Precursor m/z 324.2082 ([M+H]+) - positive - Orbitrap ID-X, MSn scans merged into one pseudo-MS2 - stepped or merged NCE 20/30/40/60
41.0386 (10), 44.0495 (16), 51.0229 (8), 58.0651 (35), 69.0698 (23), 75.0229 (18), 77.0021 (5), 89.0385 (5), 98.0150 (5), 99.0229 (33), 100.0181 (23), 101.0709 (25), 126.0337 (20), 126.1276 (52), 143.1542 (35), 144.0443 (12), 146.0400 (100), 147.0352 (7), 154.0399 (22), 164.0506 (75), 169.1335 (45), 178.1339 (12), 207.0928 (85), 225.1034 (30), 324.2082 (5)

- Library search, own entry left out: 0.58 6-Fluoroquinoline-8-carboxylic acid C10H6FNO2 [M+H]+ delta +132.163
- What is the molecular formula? C17H26FN3O2
- Proposed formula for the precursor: C17H27FN3O2+
- Fragmentation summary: 207.0928 C11H12FN2O+; 169.1335 C9H17N2O+; 164.0506 C9H7FNO+; 146.0400 C9H5FN+; 143.1542 C8H19N2+; 126.1276 C8H16N+; 99.0229 C8H3+; 58.0651 C3H8N+
- Structure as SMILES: N(CC(O)c1cccc(F)c1)C(=O)NCCN(C)C1CCCC1
